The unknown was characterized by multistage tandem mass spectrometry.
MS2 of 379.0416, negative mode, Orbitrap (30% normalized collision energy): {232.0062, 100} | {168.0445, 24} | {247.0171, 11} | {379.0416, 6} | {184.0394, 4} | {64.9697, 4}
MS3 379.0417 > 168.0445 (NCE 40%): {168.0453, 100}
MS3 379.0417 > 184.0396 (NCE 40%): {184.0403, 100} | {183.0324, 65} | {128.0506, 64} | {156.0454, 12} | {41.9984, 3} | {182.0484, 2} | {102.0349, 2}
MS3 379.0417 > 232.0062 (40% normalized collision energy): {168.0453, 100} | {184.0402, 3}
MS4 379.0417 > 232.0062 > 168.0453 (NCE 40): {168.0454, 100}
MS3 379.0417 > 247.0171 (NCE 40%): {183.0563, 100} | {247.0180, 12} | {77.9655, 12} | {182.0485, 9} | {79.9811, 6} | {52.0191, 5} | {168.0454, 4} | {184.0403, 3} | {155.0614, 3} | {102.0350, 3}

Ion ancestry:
C16H15N2O5S2- -(C5H9NO4S2)-> C11H6NO-
C16H15N2O5S2- -(C5H9NO2S)-> C11H6NO3S- -(O2S)-> C11H6NO-
C16H15N2O5S2- -(C5H8O2S)-> C11H7N2O3S-
What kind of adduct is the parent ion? [M-H]-
Formula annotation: C16H16N2O5S2
Inferred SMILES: CSCCC(NS(=O)(=O)c1ccc2c3c(cccc13)C(=O)N2)C(=O)O
